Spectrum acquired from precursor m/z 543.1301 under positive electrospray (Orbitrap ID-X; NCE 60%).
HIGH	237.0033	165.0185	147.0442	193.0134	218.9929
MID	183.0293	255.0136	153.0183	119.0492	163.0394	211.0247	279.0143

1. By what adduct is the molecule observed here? [M+H]+
2. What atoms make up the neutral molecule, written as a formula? C30H22O10
3. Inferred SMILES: O=C1CC(c2ccc(O)cc2)Oc2cc(O)c(-c3c(O)cc(O)c4c3OC(c3ccc(O)cc3)CC4=O)c(O)c21
4. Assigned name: Rhusflavone
